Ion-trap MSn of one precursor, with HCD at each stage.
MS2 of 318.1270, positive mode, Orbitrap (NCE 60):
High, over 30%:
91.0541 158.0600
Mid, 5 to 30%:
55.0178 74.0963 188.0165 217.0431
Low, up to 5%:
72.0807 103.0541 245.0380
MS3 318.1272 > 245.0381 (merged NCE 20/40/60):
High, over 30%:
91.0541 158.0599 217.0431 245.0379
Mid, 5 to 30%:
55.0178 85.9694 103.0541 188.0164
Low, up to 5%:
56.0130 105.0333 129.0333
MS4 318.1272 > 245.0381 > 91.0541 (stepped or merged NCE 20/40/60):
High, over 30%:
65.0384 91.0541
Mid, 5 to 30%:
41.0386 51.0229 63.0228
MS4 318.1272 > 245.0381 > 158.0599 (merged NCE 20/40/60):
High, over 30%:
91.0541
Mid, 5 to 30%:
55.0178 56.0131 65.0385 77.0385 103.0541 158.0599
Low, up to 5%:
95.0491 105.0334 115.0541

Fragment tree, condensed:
C16H20N3O2S+ -(C4H11N)-> C12H9N2O2S+
{"adduct": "[M+H]+", "formula": "C16H19N3O2S", "smiles": "CCN(CC)C(=O)CSc1nc(=O)cc(-c2ccccc2)[nH]1"}
